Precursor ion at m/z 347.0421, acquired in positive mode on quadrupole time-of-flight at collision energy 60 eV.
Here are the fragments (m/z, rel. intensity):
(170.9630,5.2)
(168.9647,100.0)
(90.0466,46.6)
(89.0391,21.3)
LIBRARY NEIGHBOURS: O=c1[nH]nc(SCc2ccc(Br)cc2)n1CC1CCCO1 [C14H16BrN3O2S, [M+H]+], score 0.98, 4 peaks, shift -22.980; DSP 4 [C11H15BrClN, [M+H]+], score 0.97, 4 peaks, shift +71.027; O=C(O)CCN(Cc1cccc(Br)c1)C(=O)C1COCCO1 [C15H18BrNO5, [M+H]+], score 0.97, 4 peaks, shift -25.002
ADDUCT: [M+H]+
FORMULA: C13H19BrN2O2S
FRAGMENTS: 168.9647 C7H6Br+; 90.0466 C7H6+; 89.0391 C7H5+
SMILES: CC1CC(N)CCN1S(=O)(=O)Cc1ccc(Br)cc1
